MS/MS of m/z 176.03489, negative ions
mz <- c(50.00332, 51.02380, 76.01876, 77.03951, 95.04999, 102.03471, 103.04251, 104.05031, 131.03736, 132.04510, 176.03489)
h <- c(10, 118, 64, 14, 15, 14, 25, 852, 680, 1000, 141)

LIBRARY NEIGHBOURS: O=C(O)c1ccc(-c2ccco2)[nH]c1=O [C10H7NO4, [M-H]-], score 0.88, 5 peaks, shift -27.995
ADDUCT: [M-H]-
NEUTRAL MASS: 177.0426
CANDIDATE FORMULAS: C7H9F2NS (-1.2 ppm), C9H7NO3 (-2.4 ppm), C4H8ClN5O (+2.4 ppm)
FORMULA: C9H7NO3
PRECURSOR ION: C9H6NO3-
NEUTRAL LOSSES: CO2 (carbon dioxide) to 132.04510
NAME: 5-(furan-2-yl)-1H-pyrrole-2-carboxylic acid
SMILES: O=C(O)c1ccc(-c2ccco2)[nH]1
INSTRUMENT: Orbitrap ID-X, MSn scans merged into one pseudo-MS2
COLLISION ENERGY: NCE 20/30/40/60 merged
